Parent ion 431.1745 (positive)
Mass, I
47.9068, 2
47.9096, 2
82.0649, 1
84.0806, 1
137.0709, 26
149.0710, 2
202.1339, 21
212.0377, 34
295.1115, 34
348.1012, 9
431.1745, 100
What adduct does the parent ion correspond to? [M+H]+
Elemental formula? C21H26N4O4S
Which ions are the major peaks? 295.1115 C14H19N2O3S+; 212.0377 C9H10NO3S+; 137.0709 C7H9N2O+
Proposed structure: CN(C)S(=O)(=O)c1ccc(C(=O)N2CCC(n3nc(C4CC4)ccc3=O)CC2)cc1
Which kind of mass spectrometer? Orbitrap ID-X
CE: NCE 20%
